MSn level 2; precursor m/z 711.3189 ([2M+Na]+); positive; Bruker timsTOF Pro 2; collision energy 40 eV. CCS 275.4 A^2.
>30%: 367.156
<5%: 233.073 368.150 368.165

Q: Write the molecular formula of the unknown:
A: C15H22F2N4O3
